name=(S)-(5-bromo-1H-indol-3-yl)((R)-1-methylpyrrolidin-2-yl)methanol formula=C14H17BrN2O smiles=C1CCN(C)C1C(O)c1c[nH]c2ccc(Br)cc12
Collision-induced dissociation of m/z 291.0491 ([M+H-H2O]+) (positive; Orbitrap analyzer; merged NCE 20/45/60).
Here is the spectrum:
(42.0337) 22 "C2H4N+"; (44.0494) 43 "C2H6N+"; (68.0492) 24 "C4H6N+"; (84.0805) 56 "C5H10N+"; (96.0805) 125 "C6H10N+"; (117.0569) 23 "C8H7N+"; (120.0805) 21 "C8H10N+"; (130.0648) 58 "C9H8N+"
(183.0915) 46 "C12H11N2+"; (184.0996) 24 "C12H12N2+"; (207.9757) 116 "C9H7BrN+"; (211.1231) 51 "C14H15N2+"; (212.1309) 88 "C14H16N2+"; (276.0261) 50 "C13H13BrN2+"; (291.0490) 999 "C14H16BrN2+"
